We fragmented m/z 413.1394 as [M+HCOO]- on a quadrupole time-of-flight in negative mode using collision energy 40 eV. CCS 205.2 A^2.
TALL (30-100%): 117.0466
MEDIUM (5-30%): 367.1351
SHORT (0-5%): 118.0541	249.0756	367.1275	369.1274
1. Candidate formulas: C20H21ClN4O (+2.2 ppm), C14H26Cl2N4O3 (+8.2 ppm), C11H22F2N8S2 (+9.5 ppm); 99 CHNOPSFCl formulas within 10 ppm
2. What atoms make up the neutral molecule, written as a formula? C20H21ClN4O
3. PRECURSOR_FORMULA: C21H22ClN4O3-
4. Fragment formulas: 367.1351 C20H20ClN4O-, 117.0466 C7H5N2-
5. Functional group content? amide; tertiary amine; benzene ring; pyridine; piperidine; imidazole; aryl chloride
6. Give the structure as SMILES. c1cc2nccn2cc1C(=O)NC1CCN(Cc2ccc(Cl)cc2)CC1
